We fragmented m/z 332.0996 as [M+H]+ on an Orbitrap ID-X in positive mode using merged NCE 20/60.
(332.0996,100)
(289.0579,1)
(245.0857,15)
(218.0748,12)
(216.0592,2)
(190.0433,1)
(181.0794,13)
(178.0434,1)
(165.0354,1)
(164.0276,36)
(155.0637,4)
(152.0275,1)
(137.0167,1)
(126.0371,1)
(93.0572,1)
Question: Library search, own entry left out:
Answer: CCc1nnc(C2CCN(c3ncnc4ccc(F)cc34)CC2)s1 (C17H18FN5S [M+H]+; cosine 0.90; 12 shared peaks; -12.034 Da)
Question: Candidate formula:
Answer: C15H17N5S2
Question: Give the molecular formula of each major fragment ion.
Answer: 218.0748 C11H12N3S+; 181.0794 C9H13N2S+; 164.0276 C7H6N3S+; 155.0637 C7H11N2S+
Question: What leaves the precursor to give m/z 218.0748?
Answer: C4H6N2S
Question: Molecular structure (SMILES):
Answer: CCc1nnc(C2CCN(c3ncnc4ccsc34)CC2)s1
